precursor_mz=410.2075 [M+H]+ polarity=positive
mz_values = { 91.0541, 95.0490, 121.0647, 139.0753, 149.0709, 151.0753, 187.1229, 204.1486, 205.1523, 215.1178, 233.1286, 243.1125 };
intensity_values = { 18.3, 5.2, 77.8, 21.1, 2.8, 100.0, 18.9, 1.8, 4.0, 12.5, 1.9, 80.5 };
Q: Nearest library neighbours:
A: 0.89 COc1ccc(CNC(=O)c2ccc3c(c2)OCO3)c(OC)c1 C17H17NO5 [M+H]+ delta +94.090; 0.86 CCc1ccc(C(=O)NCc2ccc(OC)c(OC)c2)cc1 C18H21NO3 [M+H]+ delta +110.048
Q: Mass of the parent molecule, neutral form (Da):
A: 409.2002
Q: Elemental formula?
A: C23H27N3O4
Q: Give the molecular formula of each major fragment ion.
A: 243.1125 C14H15N2O2+; 151.0753 C9H11O2+; 121.0647 C8H9O+
Q: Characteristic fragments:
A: 121.0647 = methoxybenzyl, 91.0541 = benzyl/tropylium
Q: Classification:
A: Amino acids, peptides, and analogues
Q: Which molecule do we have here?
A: N-[(2,4-DIMETHOXYPHENYL)METHYL]-5-METHYL-6-OXO-5H,6H,6AH,7H,8H,9H,10H-PYRIDO[1,2-A]QUINOXALINE-3-CARBOXAMIDE
Q: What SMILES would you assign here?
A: COc1ccc(CNC(=O)c2ccc3c(c2)N(C)C(=O)C2CCCCN32)c(OC)c1
Q: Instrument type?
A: Orbitrap ID-X
Q: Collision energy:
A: NCE 60
